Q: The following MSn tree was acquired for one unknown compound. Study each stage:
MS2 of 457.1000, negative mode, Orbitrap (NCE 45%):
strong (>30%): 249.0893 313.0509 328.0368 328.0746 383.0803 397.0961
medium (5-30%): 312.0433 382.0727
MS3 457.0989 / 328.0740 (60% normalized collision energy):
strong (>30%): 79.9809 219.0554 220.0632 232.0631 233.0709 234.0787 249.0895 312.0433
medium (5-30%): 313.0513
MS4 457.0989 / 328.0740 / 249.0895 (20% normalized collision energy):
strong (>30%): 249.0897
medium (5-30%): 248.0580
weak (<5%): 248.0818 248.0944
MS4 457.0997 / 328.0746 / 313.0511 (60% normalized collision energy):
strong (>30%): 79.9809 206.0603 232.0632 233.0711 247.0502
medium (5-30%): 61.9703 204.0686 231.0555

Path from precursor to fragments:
C21H21N4O4S2-, minus C5H7NOS gives C16H14N3O3S-, minus CH3 gives C15H11N3O3S-
1. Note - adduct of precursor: [M-H]-
2. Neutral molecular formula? C21H22N4O4S2
3. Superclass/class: Quinolines and derivatives / Quinoline carboxamides
4. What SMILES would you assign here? COc1cccc2c(Nc3ccc(S(N)(=O)=O)cc3)cc(C(=O)N3CCSCC3)nc12
5. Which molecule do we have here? 4-{[8-METHOXY-2-(THIOMORPHOLINE-4-CARBONYL)QUINOLIN-4-YL]AMINO}BENZENE-1-SULFONAMIDE
